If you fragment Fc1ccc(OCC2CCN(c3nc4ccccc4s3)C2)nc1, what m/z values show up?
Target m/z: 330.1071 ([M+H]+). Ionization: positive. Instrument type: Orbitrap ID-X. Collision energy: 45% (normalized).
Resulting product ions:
strong (>30%): 163.0324 [C8H7N2S+] 217.0795 [C12H13N2S+]
medium (5-30%): 189.0480 [C10H9N2S+]
weak (<5%): 67.0541 [C5H7+] 114.0349 [C5H5FNO+] 136.0215 [C7H6NS+] 200.0528 [C12H10NS+] 215.0639 [C12H11N2S+] 330.1069 [C17H17FN3OS+]
